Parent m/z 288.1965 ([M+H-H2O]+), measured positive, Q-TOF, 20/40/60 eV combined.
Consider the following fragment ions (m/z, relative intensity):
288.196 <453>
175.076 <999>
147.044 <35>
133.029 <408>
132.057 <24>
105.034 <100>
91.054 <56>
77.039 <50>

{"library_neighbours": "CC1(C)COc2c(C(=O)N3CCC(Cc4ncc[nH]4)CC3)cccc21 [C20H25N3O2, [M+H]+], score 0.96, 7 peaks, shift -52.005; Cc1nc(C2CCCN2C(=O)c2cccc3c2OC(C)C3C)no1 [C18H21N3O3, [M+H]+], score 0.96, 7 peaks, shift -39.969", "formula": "C18H27NO3", "fragments": "175.076 C11H11O2+; 133.029 C8H5O2+; 105.034 C7H5O+", "smiles": "CC(C)C(NC(=O)c1cccc2c1OCC2(C)C)C(C)(C)O"}
